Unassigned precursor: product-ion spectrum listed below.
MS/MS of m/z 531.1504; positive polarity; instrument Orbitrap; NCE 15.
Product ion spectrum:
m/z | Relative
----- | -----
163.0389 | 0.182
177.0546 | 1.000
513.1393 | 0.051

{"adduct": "[M+H]+", "formula": "C26H26O12", "smiles": "COc1ccc(C=CC(=O)OC2C(O)CC(O)(C(=O)O)CC2OC(=O)C=Cc2ccc(O)c(O)c2)cc1O"}
